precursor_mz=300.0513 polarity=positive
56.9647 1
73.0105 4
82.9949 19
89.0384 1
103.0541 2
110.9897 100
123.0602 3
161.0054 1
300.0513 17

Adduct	[M+H-H2O]+
Candidate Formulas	C8H8F5N5O3 (-0.4 ppm), C16H15NO2S2 (+0.5 ppm), C16H10ClF2N3 (+4.6 ppm); 35 CHNOPSFCl formulas within 5 ppm
Formula	C16H15NO2S2
Smiles	CC(O)(CNC(=O)c1ccsc1)c1cc2ccccc2s1
Instrument	Orbitrap ID-X, MSn scans merged into one pseudo-MS2
Collision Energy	NCE 20/30/40/60 merged
